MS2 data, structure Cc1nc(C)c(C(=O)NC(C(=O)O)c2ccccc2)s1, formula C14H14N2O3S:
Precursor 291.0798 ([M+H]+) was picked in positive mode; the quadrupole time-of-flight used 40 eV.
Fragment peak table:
strong (>30%): 140.017 114.037 106.066
medium (5-30%): 245.075 157.043 112.022 73.011 70.995
